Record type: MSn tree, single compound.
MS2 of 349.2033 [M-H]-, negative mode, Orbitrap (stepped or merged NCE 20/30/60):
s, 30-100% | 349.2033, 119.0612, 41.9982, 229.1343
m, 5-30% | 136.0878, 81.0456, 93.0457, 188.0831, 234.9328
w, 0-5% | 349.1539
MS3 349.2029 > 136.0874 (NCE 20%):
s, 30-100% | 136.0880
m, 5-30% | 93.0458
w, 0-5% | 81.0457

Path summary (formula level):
C21H25N4O- -(C14H15NO)-> C7H10N3-
What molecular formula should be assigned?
C21H26N4O
Putative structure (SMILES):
O=C(NC1CCc2nc[nH]c2C1)NC1C2CCC1Cc1ccccc1C2
